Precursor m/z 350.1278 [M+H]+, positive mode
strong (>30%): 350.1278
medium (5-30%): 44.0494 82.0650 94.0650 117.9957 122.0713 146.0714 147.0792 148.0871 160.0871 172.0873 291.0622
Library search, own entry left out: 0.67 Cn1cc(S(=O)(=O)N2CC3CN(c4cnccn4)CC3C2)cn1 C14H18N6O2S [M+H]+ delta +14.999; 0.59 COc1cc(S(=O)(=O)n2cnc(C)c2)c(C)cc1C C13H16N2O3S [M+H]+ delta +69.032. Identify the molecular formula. C15H19N5O3S. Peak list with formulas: 172.0873 C10H10N3+, 160.0871 C9H10N3+, 148.0871 C8H10N3+, 147.0792 C8H9N3+, 122.0713 C6H8N3+, 117.9957 C3H4NO2S+, 94.0650 C6H8N+, 82.0650 C5H8N+. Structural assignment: Cc1noc(C)c1S(=O)(=O)N1CC2CN(c3cnccn3)CC2C1. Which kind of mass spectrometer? Orbitrap ID-X. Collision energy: merged NCE 15/20/60.
